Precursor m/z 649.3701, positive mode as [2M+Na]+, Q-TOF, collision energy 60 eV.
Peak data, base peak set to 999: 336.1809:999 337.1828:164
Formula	C17H23N5O
